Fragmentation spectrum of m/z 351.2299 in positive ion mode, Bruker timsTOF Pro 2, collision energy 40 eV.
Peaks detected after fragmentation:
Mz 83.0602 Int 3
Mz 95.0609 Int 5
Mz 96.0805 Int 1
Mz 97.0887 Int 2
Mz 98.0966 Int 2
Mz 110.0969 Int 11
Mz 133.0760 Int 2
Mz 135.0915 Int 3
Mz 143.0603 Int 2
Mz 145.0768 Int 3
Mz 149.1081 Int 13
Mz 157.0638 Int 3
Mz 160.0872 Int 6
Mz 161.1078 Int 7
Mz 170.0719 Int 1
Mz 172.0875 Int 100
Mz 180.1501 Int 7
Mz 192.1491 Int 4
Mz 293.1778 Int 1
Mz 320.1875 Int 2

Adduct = [M+H]+
Formula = C20H26N6
Smiles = Cc1cccc2ncnc(NCC3CCCN(C)C3c3ccnn3C)c12
Name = 5-methyl-N-{[(2R,3S)-1-methyl-2-(1-methyl-1H-pyrazol-5-yl)piperidin-3-yl]methyl}quinazolin-4-amine
